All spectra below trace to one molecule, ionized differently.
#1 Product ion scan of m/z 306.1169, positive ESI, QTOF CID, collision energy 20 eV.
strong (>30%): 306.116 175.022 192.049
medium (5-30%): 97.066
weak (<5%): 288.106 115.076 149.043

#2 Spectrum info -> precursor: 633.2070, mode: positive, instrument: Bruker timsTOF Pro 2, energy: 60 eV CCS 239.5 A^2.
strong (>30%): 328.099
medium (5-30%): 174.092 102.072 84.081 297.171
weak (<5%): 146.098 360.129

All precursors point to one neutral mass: 305.1096 from 306.1169 as [M+H]+; 305.1089 from 633.2070 as [2M+Na]+.
{"formula": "C16H19NO3S", "fragments": "from the [2M+Na]+ precursor, 328.099 C16H19NNaO3S+, 84.081 C5H10N+", "smiles": "Cc1ccc2sc(C(=O)NC3(CCO)CCOC3)cc2c1"}
